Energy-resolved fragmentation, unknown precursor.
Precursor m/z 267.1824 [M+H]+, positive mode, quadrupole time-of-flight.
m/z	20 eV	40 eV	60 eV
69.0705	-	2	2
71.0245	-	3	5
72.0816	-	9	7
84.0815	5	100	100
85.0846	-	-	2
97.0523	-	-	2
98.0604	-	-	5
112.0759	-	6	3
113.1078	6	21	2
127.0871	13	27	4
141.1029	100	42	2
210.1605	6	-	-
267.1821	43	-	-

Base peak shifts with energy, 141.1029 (C7H13N2O+) first, then 84.0815 (C5H10N+) at the top of the ramp.
Fragments	141.1029 C7H13N2O+, 127.0871 C6H11N2O+, 113.1078 C6H13N2+, 84.0815 C5H10N+
Formula	C13H22N4O2
Smiles	CC(C)(C)c1nnc(CNC2C(=O)NCC2(C)C)o1
Name	3-{[(5-tert-butyl-1,3,4-oxadiazol-2-yl)methyl]amino}-4,4-dimethylpyrrolidin-2-one
